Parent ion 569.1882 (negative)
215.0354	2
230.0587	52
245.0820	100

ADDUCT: [M-H]-
FORMULA: C26H34O14
FRAGMENTS: 245.0820 C14H13O4-, 230.0587 C13H10O4-
NP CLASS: Polyketides; Naphthalenes; Naphthalenes and derivatives
SMILES: COc1cc(OC2OC(COC3OC(CO)C(O)C(O)C3O)C(O)C(O)C2O)c2c(O)c(C(C)=O)c(C)cc2c1
NAME: Torachrysone gentiobioside
INSTRUMENT: Orbitrap ID-X
COLLISION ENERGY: NCE 20/30/60 merged
